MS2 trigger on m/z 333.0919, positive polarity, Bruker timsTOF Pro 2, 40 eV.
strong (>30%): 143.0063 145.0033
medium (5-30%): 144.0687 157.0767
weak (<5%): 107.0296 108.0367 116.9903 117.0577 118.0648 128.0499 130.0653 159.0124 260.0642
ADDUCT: [M+H]+
FORMULA: C16H14ClFN4O
FRAGMENTS: 143.0063 C7H5ClF+, 107.0296 C7H4F+
SMILES: N(Cc1ccc(F)c(Cl)c1)c1ccc(-n2cc(CO)nn2)cc1
